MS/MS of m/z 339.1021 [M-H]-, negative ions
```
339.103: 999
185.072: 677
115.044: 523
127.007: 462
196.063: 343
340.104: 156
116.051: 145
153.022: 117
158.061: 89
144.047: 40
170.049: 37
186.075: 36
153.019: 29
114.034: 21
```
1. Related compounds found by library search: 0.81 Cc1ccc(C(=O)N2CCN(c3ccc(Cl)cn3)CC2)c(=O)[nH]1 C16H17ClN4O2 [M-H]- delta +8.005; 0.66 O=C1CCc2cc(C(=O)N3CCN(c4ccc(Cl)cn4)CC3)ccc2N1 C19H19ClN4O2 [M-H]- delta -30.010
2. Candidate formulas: C18H17ClN4O (+0.8 ppm), C7H20Cl2F2N8O (-3.4 ppm), C11H20N2O10 (-7.1 ppm); 86 CHNOPSFCl formulas within 10 ppm
3. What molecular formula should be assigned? C18H17ClN4O
4. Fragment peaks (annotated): 185.072 C11H9N2O-; 153.022 C7H6ClN2-; 127.007 C5H4ClN2-; 116.051 C8H6N-; 115.044 C8H5N-
5. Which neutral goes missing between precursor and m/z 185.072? C7H7ClN2
6. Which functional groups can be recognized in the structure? amide, benzene ring, pyridine, indole, piperazine, aryl chloride
7. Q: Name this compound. 6-[4-(3-chloropyridin-4-yl)piperazine-1-carbonyl]-1H-indole
8. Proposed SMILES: O=C(c1ccc2cc[nH]c2c1)N1CCN(c2ccncc2Cl)CC1
9. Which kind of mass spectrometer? Bruker timsTOF Pro 2
10. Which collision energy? 40 eV
11. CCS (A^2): 186.5
